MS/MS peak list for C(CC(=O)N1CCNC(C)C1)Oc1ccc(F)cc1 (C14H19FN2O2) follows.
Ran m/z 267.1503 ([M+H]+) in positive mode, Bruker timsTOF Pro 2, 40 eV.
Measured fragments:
• 75.0238; 38
• 77.0398; 62
• 84.0821; 232 C5H10N+
• 95.0304; 552 C6H4F+
• 97.0459; 437 C6H6F+
• 98.0607; 117 C5H8NO+
• 99.0923; 60 C5H11N2+
• 101.1083; 881 C5H13N2+
• 123.0359; 43
• 125.0406; 1000 C7H6FO+
• 127.0875; 137 C6H11N2O+
• 138.0916; 57 C8H12NO+
• 149.0404; 51 C9H6FO+
• 155.1186; 89 C8H15N2O+
• 166.0662; 37 C9H9FNO+
• 167.0506; 87 C9H8FO2+
Ion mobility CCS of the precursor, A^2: 160.5
